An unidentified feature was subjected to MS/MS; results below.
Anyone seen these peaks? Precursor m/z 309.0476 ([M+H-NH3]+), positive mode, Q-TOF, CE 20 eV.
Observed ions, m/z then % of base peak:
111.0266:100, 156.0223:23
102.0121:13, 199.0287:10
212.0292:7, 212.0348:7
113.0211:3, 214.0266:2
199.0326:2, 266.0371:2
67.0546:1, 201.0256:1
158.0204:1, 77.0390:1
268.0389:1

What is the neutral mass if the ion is [M+H-NH3]+? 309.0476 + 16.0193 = 325.0669 Da.
Of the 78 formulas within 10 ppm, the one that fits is C12H15N5O2S2 (+0.5 ppm, RDBE 8).
Which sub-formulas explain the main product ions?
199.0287 C6H7N4O2S+, loss of C6H6S
156.0223 C5H6N3OS+, loss of C7H7NOS
111.0266 C6H7S+, loss of C6H6N4O2S
102.0121 C2H4N3S+, loss of C10H9NO2S
The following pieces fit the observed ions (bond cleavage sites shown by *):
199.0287 *C(=O)NC(=O)CCSc1nncn1*
156.0223 *C(=O)CCSc1nncn1*
111.0266 *CCc1cccs1
102.0121 *Sc1nncn1*
Hence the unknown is NC(=O)NC(=O)CCSc1nncn1CCc1cccs1, corresponding to C12H15N5O2S2.
